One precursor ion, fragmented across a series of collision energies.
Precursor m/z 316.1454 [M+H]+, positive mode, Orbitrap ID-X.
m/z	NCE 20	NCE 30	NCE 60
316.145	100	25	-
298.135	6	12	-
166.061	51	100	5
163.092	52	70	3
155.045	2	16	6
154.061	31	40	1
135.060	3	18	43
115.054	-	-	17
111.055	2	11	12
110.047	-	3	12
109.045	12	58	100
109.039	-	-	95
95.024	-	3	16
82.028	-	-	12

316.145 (C17H19FN3O2+) dominates at low energy and 109.045 (C7H6F+) at high energy.
Question: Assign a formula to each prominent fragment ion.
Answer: 298.135 C17H17FN3O+; 166.061 C7H8N3O2+; 163.092 C11H12F+; 154.061 C6H8N3O2+; 135.060 C9H8F+; 115.054 C9H7+; 111.055 C5H7N2O+; 110.047 C5H6N2O+
Question: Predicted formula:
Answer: C17H18FN3O2
Question: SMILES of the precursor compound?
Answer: Fc1cccc(CC2CCCN2C(=O)c2ccnc(OC)n2)c1
